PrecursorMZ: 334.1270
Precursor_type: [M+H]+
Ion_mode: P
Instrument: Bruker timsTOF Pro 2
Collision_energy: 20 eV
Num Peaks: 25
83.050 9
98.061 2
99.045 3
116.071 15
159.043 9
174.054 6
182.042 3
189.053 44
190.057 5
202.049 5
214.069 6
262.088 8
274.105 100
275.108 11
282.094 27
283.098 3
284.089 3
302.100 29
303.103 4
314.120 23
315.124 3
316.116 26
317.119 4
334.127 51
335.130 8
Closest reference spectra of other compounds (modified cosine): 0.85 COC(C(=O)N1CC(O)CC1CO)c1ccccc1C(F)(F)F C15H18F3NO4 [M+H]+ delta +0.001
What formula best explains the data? C15H18F3NO4
Fragment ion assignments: 316.116 C15H17F3NO3+, 314.120 C15H18F2NO4+, 302.100 C14H15F3NO3+, 274.105 C13H15F3NO2+, 189.053 C9H8F3O+, 159.043 C10H7O2+, 116.071 C5H10NO2+, 83.050 C5H7O+
Molecular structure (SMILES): COC(C(=O)NC1CCOCC1O)c1ccccc1C(F)(F)F
